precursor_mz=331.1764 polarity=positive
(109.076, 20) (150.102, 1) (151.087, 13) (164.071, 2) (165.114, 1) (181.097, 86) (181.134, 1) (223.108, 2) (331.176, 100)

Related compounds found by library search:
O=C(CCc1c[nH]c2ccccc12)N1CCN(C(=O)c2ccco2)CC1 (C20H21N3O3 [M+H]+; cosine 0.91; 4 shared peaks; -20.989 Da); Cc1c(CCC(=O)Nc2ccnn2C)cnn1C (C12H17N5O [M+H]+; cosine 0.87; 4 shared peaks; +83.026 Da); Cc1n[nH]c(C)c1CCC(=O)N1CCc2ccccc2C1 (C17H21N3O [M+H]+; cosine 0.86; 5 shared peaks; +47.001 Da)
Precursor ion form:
[M+H]+
Empirical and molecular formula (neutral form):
C17H22N4O3
Translate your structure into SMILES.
N(N=Cc1cccc(OC)c1OC)C(=O)CCc1c(C)n[nH]c1C
MS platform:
Orbitrap ID-X
Which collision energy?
20% (normalized)
